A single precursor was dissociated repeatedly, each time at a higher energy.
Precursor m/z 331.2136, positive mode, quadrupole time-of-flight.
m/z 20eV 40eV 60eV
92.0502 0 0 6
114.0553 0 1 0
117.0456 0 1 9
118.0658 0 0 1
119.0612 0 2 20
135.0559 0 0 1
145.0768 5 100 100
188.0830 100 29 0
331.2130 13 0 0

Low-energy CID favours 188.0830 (C10H10N3O+), whereas high-energy CID favours 145.0768 (C9H9N2+).
{"adduct": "[M+H]+", "formula": "C18H26N4O2", "smiles": "Cc1cccc2nc(CNC(=O)N3CCOCC3CC(C)C)cn12"}
